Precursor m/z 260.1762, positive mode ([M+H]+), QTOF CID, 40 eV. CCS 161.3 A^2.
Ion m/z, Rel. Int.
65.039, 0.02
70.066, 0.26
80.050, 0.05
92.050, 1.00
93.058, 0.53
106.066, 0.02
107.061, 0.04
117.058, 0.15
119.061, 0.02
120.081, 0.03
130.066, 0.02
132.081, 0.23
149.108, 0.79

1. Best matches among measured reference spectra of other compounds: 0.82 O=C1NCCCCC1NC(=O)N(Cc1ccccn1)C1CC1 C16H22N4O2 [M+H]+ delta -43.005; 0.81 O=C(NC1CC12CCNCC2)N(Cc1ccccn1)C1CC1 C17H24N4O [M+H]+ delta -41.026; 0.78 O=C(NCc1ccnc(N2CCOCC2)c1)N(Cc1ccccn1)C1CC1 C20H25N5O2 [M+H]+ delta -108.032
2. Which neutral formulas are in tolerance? C15H21N3O (+1.8 ppm), C12H22FN3O2 (-2.6 ppm), C14H26ClNO (-5.3 ppm); 6 CHNOPSFCl formulas within 10 ppm
3. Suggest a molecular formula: C15H21N3O
4. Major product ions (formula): 149.108 C9H13N2+, 132.081 C9H10N+, 117.058 C8H7N+, 107.061 C6H7N2+, 93.058 C6H7N+, 92.050 C6H6N+, 80.050 C5H6N+, 70.066 C4H8N+
5. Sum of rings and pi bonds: 7
6. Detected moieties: amide, secondary amine, pyridine
7. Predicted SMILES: O=C(CCNC1CC1)N(Cc1ccccn1)C1CC1
